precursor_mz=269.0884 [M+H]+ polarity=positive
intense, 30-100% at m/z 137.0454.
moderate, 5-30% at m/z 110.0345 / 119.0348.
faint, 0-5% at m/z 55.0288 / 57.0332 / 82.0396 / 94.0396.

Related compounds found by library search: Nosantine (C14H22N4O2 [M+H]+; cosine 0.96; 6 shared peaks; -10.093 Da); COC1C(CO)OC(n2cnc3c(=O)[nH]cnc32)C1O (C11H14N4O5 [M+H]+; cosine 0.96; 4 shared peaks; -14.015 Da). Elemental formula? C10H12N4O5. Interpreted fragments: 137.0454 C5H5N4O+, 119.0348 C5H3N4+. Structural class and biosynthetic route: Carbohydrates; Nucleosides. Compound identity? inosine. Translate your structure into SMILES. O=c1nc[nH]c2c1ncn2C1OC(CO)C(O)C1O. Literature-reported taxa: Homo sapiens, Fritillaria thunbergii, Escherichia coli and others. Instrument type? Orbitrap ID-X. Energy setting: NCE 15/20/60 merged.
